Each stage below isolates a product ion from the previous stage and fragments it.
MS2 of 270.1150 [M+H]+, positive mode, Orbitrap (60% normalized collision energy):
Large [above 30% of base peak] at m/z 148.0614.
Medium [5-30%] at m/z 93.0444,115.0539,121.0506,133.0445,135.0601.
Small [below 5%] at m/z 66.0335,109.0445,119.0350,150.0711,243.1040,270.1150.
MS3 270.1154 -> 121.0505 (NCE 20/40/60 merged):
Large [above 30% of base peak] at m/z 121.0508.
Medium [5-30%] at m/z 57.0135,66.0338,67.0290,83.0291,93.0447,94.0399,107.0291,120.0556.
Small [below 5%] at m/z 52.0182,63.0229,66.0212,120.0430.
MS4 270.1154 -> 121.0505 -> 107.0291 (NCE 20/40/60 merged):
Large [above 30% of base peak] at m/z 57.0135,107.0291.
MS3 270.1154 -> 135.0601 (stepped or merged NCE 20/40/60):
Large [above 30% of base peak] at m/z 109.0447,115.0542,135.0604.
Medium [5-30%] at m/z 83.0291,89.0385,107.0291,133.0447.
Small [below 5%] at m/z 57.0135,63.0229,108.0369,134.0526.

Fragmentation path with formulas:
C14H13FN5+ -(C9H8FN)-> C5H5N4+
C14H13FN5+ -(C5H5N5)-> C9H8F+
Chemical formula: C14H12FN5. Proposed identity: 8-fluoro-2-{1H-pyrazolo[3,4-d]pyrimidin-4-yl}-1,2,3,4-tetrahydroisoquinoline. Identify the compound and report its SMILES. C1CN(c2ncnc3[nH]ncc23)Cc2c(F)cccc21.
